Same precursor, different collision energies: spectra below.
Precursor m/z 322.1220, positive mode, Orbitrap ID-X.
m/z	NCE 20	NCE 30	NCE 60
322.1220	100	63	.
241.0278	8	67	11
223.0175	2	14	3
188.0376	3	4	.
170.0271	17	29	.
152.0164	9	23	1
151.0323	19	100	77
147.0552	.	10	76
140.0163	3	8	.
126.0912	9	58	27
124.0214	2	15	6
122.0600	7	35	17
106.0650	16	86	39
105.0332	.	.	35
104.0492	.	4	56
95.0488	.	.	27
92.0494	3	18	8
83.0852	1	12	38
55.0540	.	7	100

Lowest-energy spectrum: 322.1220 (C15H20N3O3S+) on top. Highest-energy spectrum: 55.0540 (C4H7+) on top.
adduct: [M+H]+
fragments: 223.0175 C9H7N2O3S+; 170.0271 C7H8NO2S+; 152.0164 C7H6NOS+; 151.0323 C7H7N2S+; 147.0552 C8H7N2O+; 126.0912 C7H12NO+; 124.0214 C6H6NS+; 122.0600 C7H8NO+
formula: C15H19N3O3S
smiles: CC1CCN(C(=O)C2=NN(C)c3ccccc3S2(=O)=O)CC1
